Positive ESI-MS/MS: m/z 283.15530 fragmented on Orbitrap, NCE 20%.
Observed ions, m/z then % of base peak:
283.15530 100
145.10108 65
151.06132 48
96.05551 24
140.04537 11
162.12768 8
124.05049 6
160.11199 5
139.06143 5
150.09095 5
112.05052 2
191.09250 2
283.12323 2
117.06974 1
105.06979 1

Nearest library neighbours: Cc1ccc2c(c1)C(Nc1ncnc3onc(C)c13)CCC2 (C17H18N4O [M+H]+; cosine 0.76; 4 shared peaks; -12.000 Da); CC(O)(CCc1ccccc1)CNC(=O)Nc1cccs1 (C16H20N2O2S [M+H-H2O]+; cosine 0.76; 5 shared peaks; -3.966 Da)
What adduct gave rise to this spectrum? [M+H]+
Write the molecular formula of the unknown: C16H18N4O
Peak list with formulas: 162.12768 C11H16N+, 151.06132 C6H7N4O+, 145.10108 C11H13+, 124.05049 C5H6N3O+, 96.05551 C4H6N3+
What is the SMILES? Cc1ccccc1C1CCN(C(=O)c2nccnc2N)C1
So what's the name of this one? 3-[3-(2-methylphenyl)pyrrolidine-1-carbonyl]pyrazin-2-amine
